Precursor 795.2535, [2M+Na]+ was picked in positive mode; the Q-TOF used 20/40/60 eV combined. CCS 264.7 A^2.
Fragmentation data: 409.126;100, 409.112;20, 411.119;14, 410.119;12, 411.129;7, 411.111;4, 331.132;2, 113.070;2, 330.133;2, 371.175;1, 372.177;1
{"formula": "C17H26N2O4S2", "precursor_ion": "C34H52N4NaO8S4+", "smiles": "Cc1sc(C(=O)NC2CCC(=O)NC2C(C)(C)C)cc1CS(C)(=O)=O"}
